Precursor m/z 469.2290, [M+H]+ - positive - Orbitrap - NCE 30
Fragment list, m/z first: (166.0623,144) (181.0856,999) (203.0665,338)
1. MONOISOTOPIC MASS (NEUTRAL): 468.2224
2. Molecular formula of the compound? C27H30F2N2O3
3. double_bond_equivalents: 13
4. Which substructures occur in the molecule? methoxy, tertiary amine, benzene ring, piperazine, aryl fluoride
5. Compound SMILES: COc1ccc(CN2CCN(C(c3ccc(F)cc3)c3ccc(F)cc3)CC2)c(OC)c1OC
6. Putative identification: lomerizine
